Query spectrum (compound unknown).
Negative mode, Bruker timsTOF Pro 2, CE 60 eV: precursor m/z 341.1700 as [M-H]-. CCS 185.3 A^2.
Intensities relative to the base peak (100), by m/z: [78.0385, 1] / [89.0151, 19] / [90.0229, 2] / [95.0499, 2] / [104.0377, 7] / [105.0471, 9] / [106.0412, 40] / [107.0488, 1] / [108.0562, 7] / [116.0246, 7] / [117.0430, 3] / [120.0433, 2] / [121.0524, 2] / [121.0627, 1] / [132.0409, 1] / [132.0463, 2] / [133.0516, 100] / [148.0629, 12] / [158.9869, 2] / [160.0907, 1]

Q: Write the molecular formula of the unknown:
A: C15H21F3N6
Q: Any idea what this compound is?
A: 3-methyl-N-{2-[1-(2,2,2-trifluoroethyl)piperidin-4-yl]ethyl}-[1,2,4]triazolo[4,3-b]pyridazin-6-amine
Q: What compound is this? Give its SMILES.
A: Cc1nnc2ccc(NCCC3CCN(CC(F)(F)F)CC3)nn12
